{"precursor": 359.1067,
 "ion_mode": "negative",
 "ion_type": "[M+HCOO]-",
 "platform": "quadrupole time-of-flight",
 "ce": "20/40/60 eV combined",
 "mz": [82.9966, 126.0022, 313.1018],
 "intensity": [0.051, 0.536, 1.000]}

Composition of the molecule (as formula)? C17H18N2O2S
Assign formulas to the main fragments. 313.1018 C17H17N2O2S-, 126.0022 C5H4NOS-, 82.9966 C4H3S-
How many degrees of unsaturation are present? 10
SMILES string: NC(=O)c1csc(C(=O)NC2(c3ccccc3)CCCC2)c1
